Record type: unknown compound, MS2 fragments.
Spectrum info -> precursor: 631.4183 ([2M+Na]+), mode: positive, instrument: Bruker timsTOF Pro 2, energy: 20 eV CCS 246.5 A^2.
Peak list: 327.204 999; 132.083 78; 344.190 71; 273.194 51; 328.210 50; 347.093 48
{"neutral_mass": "304.2151", "precursor_ion": "C36H56N4NaO4+", "fragments": "327.204 C18H28N2NaO2+, 273.194 C15H26N2NaO+", "formula": "C18H28N2O2", "rdbe": "6", "groups": "amide, methoxy, aniline nitrogen, benzene ring", "smiles": "COC(C)c1cccc(NCC(=O)NC2CCCCC2C)c1"}
